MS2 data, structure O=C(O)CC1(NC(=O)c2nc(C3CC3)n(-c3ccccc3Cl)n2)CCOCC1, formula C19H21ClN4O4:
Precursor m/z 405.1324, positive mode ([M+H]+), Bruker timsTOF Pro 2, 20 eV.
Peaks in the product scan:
{246.0440, 9} {263.0701, 100} {387.1239, 7} {405.1338, 49}
